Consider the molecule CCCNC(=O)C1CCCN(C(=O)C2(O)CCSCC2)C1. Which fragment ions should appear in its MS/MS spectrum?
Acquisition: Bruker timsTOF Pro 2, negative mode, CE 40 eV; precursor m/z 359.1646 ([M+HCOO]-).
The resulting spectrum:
Large: 169.135 [C9H17N2O-]
Medium: 100.077 [C5H10NO-],160.044 [C6H10NO2S-],197.129 [C10H17N2O2-]
Small: 115.022 [C5H7OS-],140.109 [C8H14NO-]
Collision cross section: 184.1
